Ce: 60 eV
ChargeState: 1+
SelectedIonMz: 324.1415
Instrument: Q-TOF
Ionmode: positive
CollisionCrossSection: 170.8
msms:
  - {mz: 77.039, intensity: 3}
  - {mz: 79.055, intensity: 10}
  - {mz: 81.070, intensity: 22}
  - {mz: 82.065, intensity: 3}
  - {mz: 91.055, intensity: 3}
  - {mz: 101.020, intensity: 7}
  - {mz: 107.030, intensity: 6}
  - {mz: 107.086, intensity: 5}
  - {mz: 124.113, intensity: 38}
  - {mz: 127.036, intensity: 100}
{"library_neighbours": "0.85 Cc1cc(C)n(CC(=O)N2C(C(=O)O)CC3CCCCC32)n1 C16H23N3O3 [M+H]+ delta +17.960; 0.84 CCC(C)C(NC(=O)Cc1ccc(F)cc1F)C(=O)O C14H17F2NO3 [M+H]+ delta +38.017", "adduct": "[M+H]+", "neutral_mass": "323.1333", "formula": "C17H19F2NO3", "smiles": "O=C(O)C1CC2CCCCC2N1C(=O)Cc1cccc(F)c1F", "name": "1-[2-(2,3-difluorophenyl)acetyl]-octahydro-1H-indole-2-carboxylic acid"}
